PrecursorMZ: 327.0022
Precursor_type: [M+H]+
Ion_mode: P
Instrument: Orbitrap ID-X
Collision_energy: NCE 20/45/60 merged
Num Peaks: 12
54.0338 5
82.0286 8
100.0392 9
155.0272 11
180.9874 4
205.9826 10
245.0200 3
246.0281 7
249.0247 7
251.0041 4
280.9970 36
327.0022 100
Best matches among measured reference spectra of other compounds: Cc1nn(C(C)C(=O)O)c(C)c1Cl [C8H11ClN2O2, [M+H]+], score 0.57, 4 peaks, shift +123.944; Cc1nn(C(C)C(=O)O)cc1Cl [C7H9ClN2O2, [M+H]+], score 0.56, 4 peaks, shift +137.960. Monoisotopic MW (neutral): 325.9950. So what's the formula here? C13H11ClN2O2S2. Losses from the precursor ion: CH2O2 (formic acid (or H2O + CO)) to 280.9970. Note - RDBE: 9. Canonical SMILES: CSc1ncc(CC(=O)O)c(Sc2ccc(Cl)cc2)n1.
